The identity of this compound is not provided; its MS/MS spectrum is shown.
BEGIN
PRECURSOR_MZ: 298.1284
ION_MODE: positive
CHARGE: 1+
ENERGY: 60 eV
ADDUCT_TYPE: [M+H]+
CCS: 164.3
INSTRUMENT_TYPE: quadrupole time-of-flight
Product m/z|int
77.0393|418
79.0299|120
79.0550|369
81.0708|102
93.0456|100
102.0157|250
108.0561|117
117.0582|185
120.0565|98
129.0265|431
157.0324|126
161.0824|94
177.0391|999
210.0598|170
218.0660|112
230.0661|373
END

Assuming [M+H]+, what neutral mass results? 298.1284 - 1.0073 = 297.1211 Da.
Exam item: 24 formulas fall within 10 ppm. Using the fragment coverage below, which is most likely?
C10H15F4N5O -0.5 ppm, 76%
C10H16ClN9 -2.0 ppm, 76%
C13H14F3N5 +3.3 ppm, 100%
C15H20FNO2S +4.2 ppm, 83%
C10H15N7O4 +8.7 ppm, 76%
Fragment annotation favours C13H14F3N5, with a +3.3 ppm error and RDBE of 8.
Fragment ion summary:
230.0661 C8H7F3N5+, loss of C5H8
218.0660 C7H7F3N5+, loss of C6H8
210.0598 C8H6F2N5+, loss of C5H9F
81.0708 C6H9+, loss of C7H6F3N5
79.0550 C6H7+, loss of C7H8F3N5
77.0393 C6H5+, loss of C7H10F3N5
Which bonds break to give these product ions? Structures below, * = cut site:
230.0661 *CN(*)c1cc(C)nc2nc(C(F)(F)F)nn12
218.0660 *N(*)c1cc(C)nc2nc(C(F)(F)F)nn12
81.0708 *CCCC1CC1*
79.0550 *CCCC1CC1*
Annotation: Cc1cc(N2CCCC3CC32)n2nc(C(F)(F)F)nc2n1, C13H14F3N5
